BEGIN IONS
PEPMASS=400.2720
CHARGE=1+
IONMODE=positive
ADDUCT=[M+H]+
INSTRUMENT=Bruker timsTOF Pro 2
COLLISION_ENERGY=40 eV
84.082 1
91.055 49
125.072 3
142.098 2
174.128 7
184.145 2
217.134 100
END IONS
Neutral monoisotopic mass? 399.2634. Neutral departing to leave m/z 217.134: C9H17N3O. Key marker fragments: 91.055 = benzyl/tropylium. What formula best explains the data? C22H33N5O2. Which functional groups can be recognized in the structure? tertiary amine, urea, benzene ring, piperidine. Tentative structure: C1CCN(Cc2ccccc2)CC1NC(=O)N1CCC2C(C1)NC(=O)N2C(C)C.
